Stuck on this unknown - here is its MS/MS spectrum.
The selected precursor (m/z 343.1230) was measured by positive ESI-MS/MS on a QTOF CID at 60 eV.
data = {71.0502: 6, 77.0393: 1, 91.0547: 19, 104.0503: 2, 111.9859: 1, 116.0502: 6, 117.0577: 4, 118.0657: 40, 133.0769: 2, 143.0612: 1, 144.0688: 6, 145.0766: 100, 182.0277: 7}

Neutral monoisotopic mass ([M+H]+): 343.1230 - 1.0073 = 342.1157 Da
Formula: C17H18N4O2S, +2.0 ppm, RDBE 11 (one of 79 candidates at 10 ppm).
Fragment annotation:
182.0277 C8H8NO2S+, loss of C9H11N3
145.0766 C9H9N2+, loss of C8H10N2O2S
144.0688 C9H8N2+, loss of C8H11N2O2S
116.0502 C8H6N+, loss of C9H13N3O2S
71.0502 C4H7O+, loss of C13H12N4OS
Possible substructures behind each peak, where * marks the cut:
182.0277 *C(=O)c1csc(C2CCCO2)n1
145.0766 *Cc1nc2cc(C)ccc2[nH]1
144.0688 *Cc1nc2cc(C)ccc2[nH]1
71.0502 *C1CCCO1
Compound: N-[(5-methyl-1H-1,3-benzodiazol-2-yl)methyl]-2-(oxolan-2-yl)-1,3-thiazole-4-carboxamide. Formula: C17H18N4O2S. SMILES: Cc1ccc2[nH]c(CNC(=O)c3csc(C4CCCO4)n3)nc2c1.
